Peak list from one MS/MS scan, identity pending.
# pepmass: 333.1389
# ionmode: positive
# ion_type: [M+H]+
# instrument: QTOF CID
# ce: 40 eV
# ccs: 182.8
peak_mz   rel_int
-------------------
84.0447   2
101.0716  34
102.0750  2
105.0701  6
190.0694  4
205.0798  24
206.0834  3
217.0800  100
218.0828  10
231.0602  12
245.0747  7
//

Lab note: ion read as [M+H]+, so M = 333.1389 - 1.0073 = 332.1316 Da.
The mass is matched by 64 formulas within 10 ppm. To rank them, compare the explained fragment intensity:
C16H20N4O2S +2.8 ppm, 99%
C13H18F2N4O4 +6.1 ppm, 94%
C8H16F4N8O2 -4.9 ppm, 90%
C11H15F3N8O -1.4 ppm, 89%
Taking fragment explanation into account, C16H20N4O2S ranks highest (+2.8 ppm; RDBE 9).
Working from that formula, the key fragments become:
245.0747 C13H13N2OS+, loss of C3H8N2O
231.0602 C12H11N2OS+, loss of C4H10N2O
217.0800 C12H13N2S+, loss of C4H8N2O2
205.0798 C11H13N2S+, loss of C5H8N2O2
190.0694 C11H12NS+, loss of C5H9N3O2
105.0701 C8H9+, loss of C8H12N4O2S
101.0716 C4H9N2O+, loss of C12H12N2OS
Bond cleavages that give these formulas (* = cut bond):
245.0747 *CC(=O)Nc1ncc(Cc2cccc(C)c2)s1
231.0602 *C(=O)Nc1ncc(Cc2cccc(C)c2)s1
205.0798 *Nc1ncc(Cc2cccc(C)c2)s1
190.0694 *c1ncc(Cc2cccc(C)c2)s1
Compound: c1(NC(=O)CN(C)CC(N)=O)ncc(Cc2cccc(C)c2)s1; Formula: C16H20N4O2S
